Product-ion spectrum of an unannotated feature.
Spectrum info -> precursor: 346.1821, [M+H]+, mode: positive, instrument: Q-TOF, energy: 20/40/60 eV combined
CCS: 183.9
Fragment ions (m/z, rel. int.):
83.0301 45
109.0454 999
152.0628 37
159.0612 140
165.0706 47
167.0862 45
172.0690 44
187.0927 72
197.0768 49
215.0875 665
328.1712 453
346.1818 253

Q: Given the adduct [M+H]+, what is the neutral mass? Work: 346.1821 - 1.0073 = 345.1748 Da.
Within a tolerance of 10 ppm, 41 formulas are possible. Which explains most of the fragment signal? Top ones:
C20H24FNO3 +2.3 ppm, 98%
C10H22F3N7O3 +3.5 ppm, 57%
C14H25FN5O2P +5.3 ppm, 61%
C13H21F2N7O2 +6.8 ppm, 87%
Assigned: C20H24FNO3; ppm error +2.3; rings + double bonds 9.
Proposed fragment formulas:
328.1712 C20H23FNO2+, loss of water (H2O)
215.0875 C14H12FO+, loss of C6H13NO2
197.0768 C14H10F+, loss of C6H15NO3
187.0927 C13H12F+, loss of C7H13NO3
109.0454 C7H6F+, loss of C13H19NO3; fluorobenzyl
Fragment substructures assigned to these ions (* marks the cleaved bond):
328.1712 *C1(CNCc2cccc(OCc3ccccc3F)c2)CCOCC1
215.0875 *Cc1cccc(OCc2ccccc2F)c1
109.0454 *Cc1ccccc1F
The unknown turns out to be 4-{[({3-[(2-fluorophenyl)methoxy]phenyl}methyl)amino]methyl}oxan-4-ol; its formula is C20H24FNO3 and its SMILES is OC1(CNCc2cccc(OCc3ccccc3F)c2)CCOCC1.
